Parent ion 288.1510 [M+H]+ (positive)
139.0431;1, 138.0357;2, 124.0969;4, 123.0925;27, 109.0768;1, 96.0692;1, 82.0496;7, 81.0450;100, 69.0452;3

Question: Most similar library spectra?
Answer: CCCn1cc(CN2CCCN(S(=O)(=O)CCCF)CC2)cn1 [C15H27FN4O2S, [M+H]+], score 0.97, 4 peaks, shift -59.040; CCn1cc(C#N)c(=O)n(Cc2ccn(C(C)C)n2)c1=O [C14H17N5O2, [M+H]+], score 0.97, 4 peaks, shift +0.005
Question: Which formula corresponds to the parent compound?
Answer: C16H18FN3O
Question: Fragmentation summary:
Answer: 81.0450 C4H5N2+, 69.0452 C3H5N2+
Question: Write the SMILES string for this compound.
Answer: C#CCOc1cc(F)ccc1NCc1nccn1C(C)C
Question: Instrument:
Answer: Bruker timsTOF Pro 2
Question: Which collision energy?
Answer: 40 eV
Question: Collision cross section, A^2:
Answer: 165.5
